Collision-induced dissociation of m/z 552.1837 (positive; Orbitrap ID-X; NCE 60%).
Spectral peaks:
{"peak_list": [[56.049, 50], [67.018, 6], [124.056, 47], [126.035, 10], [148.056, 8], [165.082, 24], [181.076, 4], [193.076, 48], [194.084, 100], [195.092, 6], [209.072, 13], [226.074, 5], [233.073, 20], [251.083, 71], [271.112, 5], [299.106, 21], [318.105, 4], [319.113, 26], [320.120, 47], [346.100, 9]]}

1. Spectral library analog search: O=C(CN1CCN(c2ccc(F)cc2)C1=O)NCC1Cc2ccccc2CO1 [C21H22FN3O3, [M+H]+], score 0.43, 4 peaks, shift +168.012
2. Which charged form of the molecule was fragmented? [M+H]+
3. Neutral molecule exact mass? 551.1769
4. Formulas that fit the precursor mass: C31H23F2N5O3 (-0.9 ppm), C19H39Cl2N5O5S2 (-1.0 ppm), C26H26FN7O4S (+2.4 ppm); 249 CHNOPSFCl formulas within 5 ppm
5. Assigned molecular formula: C31H23F2N5O3
6. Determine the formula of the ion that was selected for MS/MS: C31H24F2N5O3+
7. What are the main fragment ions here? 346.100 C17H14F2N3O3+, 195.092 C13H11N2+, 193.076 C13H9N2+, 165.082 C9H10FN2+, 126.035 C6H5FNO+
8. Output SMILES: c1ccc(-c2c[nH]c3nccc(Oc4ccc(NC(=O)c5c(C)n(C)n(-c6ccc(F)cc6)c5=O)cc4F)c23)cc1
